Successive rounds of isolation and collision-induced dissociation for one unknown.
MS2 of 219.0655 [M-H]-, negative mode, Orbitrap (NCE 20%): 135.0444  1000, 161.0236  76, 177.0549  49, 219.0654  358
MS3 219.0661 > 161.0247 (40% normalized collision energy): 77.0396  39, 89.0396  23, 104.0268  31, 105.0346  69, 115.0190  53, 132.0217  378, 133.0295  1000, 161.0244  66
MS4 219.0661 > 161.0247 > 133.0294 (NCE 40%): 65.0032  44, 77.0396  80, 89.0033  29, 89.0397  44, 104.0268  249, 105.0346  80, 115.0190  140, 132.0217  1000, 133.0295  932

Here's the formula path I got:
C12H11O4- -(C3H6O)-> C9H5O3- -(CO)-> C8H5O2-
FORMULA	C12H12O4
NP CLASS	Shikimates and Phenylpropanoids / Diarylheptanoids
NAME	hispolon
SMILES	CC(=O)C=C(O)C=Cc1ccc(O)c(O)c1
